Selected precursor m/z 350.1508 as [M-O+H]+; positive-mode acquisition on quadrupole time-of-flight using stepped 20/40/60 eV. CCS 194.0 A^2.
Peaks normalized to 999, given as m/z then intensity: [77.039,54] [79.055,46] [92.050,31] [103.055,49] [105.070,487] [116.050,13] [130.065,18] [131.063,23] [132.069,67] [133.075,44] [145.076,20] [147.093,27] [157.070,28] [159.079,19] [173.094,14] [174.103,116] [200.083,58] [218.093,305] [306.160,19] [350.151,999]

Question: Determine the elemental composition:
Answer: C20H19N3O4
Question: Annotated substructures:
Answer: amide; benzene ring
Question: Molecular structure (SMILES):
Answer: c1cccc(C2(C(=O)Nc3ccc(-c4noc(=O)[nH]4)cc3)CCOCC2)c1
